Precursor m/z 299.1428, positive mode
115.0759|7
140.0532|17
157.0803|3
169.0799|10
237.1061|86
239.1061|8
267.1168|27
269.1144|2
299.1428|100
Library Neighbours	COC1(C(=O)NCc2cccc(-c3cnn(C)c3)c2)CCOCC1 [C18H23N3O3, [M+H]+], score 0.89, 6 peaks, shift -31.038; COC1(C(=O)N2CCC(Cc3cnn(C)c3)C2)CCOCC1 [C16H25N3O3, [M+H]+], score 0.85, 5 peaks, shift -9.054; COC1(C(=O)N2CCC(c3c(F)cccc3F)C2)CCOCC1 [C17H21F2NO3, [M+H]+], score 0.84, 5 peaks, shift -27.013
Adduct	[M+H]+
Formula	C14H22N2O3S
Smiles	Cc1nc(C)sc1CCNC(=O)C1(OC)CCOCC1
Name	N-[2-(2,4-dimethyl-1,3-thiazol-5-yl)ethyl]-4-methoxyoxane-4-carboxamide
Instrument	Bruker timsTOF Pro 2
Collision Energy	20 eV
Ccs	168.7
